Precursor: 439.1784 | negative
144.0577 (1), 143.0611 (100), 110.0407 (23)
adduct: [M+HCOO]-
candidate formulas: C22H23FN4O2 (-0.8 ppm), C16H31Cl2F3N2O (+9.2 ppm), C19H27FN4O2S (-9.3 ppm); 99 CHNOPSFCl formulas within 10 ppm
formula: C22H23FN4O2
precursor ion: C23H24FN4O4-
fragments: 143.0611 C9H7N2-, 110.0407 C6H5FN-
smiles: O=C(Cc1ccc(F)cn1)NC1CC(Cn2ccnc2-c2ccccc2)CC1O
name: rac-2-(5-fluoropyridin-2-yl)-N-[(1R,2R)-2-hydroxy-4-[(2-phenyl-1H-imidazol-1-yl)methyl]cyclopentyl]acetamide
instrument: Bruker timsTOF Pro 2
collision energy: 60 eV
ccs: 206.3
